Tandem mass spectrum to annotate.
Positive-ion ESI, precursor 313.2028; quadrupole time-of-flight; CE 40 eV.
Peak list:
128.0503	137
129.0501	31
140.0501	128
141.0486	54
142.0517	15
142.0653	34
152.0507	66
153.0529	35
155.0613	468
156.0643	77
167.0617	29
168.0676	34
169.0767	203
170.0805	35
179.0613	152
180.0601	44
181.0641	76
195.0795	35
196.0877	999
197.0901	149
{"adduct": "[M+H]+", "neutral_mass": "312.1950", "fragments": "196.0877 C12H10N3+; 169.0767 C11H9N2+; 155.0613 C10H7N2+", "formula": "C18H24N4O", "rdbe": "9", "smiles": "Cn1cc(CNCC(O)C(C)(C)C)c(-c2ccc(C#N)cc2)n1"}
